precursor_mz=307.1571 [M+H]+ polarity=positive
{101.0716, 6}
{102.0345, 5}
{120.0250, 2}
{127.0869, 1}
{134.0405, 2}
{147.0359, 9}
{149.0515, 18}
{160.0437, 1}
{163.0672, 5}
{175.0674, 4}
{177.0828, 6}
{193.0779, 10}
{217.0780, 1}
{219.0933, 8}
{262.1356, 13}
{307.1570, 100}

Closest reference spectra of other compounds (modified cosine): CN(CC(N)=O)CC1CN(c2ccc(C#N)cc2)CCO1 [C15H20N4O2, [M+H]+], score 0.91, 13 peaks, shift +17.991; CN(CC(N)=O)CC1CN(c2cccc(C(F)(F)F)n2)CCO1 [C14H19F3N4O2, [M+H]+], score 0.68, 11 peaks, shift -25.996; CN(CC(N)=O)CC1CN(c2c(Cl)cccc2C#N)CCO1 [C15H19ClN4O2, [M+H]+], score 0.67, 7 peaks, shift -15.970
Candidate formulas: C15H19FN4O2 (+2.0 ppm), C13H24FN2O3P (-3.4 ppm), C15H28ClO2P (-5.6 ppm), C18H18N4O (+5.8 ppm); 25 CHNOPSFCl formulas within 10 ppm
Predicted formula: C15H19FN4O2
Structure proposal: c1(C#N)ccc(N2CCOC(CN(C)CC(N)=O)C2)c(F)c1
Which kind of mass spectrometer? Bruker timsTOF Pro 2
CE: 20/40/60 eV combined
CCS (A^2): 178.3
